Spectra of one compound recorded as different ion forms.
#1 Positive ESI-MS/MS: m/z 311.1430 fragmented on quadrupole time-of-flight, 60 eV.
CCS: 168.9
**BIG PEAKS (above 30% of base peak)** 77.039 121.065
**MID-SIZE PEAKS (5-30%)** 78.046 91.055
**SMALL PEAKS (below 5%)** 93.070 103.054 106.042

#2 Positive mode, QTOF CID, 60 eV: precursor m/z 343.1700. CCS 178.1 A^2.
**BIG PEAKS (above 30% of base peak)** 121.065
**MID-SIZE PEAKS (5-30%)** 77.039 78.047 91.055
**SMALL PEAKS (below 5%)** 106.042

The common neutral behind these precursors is 342.1619 from 311.1430 as [M+H-CH3OH]+; 342.1627 from 343.1700 as [M+H]+.
1. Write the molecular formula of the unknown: C16H26N2O4S
2. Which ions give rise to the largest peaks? from the [M+H]+ precursor, 121.065 C8H9O+; 106.042 C7H6O+; 91.055 C7H7+; 78.047 C6H6+; 77.039 C6H5+
3. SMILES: COCCS(=O)(=O)N1CCCN(Cc2ccc(OC)cc2)CC1
